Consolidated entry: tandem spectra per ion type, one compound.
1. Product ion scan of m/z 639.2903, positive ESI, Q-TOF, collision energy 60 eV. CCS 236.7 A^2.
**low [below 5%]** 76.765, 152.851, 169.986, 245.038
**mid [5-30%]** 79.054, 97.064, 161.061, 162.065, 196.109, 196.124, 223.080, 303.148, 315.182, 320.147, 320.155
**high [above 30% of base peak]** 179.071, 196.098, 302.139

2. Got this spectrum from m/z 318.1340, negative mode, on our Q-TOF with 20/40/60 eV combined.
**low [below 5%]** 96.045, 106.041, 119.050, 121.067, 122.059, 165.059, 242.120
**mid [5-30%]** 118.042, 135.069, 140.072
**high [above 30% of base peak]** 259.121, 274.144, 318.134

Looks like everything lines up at 319.1415 from 639.2903 as [2M+H]+, 319.1413 from 318.1340 as [M-H]- neutral.
- Which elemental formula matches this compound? C17H21NO5
- Which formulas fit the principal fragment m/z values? from the [M-H]- precursor, 274.144 C16H20NO3-; 259.121 C15H17NO3-; 140.072 C7H10NO2-; 135.069 C8H9NO-; 118.042 C8H6O-
- Please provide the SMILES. COc1cc(C(=O)O)ccc1CCNC(=O)C1CC2CCC1O2
- Structure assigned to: 3-methoxy-4-[2-({7-oxabicyclo[2.2.1]heptan-2-yl}formamido)ethyl]benzoic acid
